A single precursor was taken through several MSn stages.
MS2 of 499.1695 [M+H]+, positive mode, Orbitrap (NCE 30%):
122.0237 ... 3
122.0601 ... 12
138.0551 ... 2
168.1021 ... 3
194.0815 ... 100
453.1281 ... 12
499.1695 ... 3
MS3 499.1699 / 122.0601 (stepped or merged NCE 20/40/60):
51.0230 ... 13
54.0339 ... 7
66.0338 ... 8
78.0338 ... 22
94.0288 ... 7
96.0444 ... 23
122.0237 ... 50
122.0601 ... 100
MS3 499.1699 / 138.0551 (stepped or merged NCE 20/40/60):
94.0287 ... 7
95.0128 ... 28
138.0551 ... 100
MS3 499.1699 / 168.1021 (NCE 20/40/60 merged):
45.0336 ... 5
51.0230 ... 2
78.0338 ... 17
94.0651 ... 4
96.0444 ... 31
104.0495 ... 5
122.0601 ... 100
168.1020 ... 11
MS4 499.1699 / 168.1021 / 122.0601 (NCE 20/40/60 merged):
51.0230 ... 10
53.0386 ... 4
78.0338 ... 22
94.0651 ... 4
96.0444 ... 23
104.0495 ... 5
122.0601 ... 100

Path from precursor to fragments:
C24H22F3N6O3+, minus C17H14F3N5O2 gives C7H8NO+
C24H22F3N6O3+, minus C17H14F3N5O gives C7H8NO2+
C24H22F3N6O3+, minus C15H8F3N5O gives C9H14NO2+, minus C2H6O gives C7H8NO+
Formula: C24H21F3N6O3. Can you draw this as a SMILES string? CCOCCn1cc(C(=O)Nc2ccc(-n3nc(-c4cccnc4)cc3C(F)(F)F)cn2)ccc1=O.
